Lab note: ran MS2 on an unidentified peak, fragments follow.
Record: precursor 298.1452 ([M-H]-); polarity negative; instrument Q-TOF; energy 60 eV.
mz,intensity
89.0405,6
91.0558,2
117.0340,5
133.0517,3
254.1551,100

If [M-H]- is correct, the neutral compound is 298.1452 + 1.0073 = 299.1525 Da.
For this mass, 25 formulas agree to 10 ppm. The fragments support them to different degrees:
C18H21NO3 +1.1 ppm, 100%
C15H22FNO4 -2.7 ppm, 100%
C12H22N5O2P +4.6 ppm, 100%
C11H18FN7O2 +6.3 ppm, 100%
C12H23F2NO5 -6.5 ppm, 96%
Result: C18H21NO3 (+1.1 ppm, RDBE 9). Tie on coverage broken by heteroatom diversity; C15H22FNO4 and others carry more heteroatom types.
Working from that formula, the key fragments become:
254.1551 C17H20NO-, loss of carbon dioxide (CO2)
133.0517 C8H7NO-, loss of C10H13O2
117.0340 C8H5O-, loss of C10H15NO2
89.0405 C7H5-, loss of C11H15NO3
Bond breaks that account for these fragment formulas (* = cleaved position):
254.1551 *c1cc(C(=O)N2C3CC4CC(C3)CC2C4)ccc1C
89.0405 *c1ccc(C)c(*)c1
Taken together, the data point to Cc1ccc(C(=O)N2C3CC4CC(C3)CC2C4)cc1C(=O)O (C18H21NO3).
